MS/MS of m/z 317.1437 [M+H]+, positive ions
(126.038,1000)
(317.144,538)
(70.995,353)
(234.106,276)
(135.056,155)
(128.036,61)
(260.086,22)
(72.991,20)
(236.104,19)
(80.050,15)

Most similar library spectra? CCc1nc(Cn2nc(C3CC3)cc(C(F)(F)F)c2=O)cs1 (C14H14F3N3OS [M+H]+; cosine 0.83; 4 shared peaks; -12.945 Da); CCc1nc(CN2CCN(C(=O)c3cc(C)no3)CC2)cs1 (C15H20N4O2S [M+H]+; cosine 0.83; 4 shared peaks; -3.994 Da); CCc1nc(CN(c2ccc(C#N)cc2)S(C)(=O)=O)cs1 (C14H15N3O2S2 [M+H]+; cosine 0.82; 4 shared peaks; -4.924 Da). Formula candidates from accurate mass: C8H22ClFN8S (+1.1 ppm), C16H20N4OS (+2.0 ppm), C18H18F2N2O (-7.3 ppm), C13H24N4OS2 (-8.6 ppm); 43 CHNOPSFCl formulas within 10 ppm. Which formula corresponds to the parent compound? C16H20N4OS. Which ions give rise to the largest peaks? 234.106 C12H16N3S+; 135.056 C7H7N2O+; 128.036 C8H4N2+; 126.038 C6H8NS+. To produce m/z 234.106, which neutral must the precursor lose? C4H5NO. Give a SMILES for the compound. C=CCNC(=O)c1ccc(N(C)Cc2csc(CC)n2)nc1. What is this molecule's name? 6-{[(2-ethyl-1,3-thiazol-4-yl)methyl](methyl)amino}-N-(prop-2-en-1-yl)pyridine-3-carboxamide. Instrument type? Bruker timsTOF Pro 2. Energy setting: stepped 20/40/60 eV. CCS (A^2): 179.0.
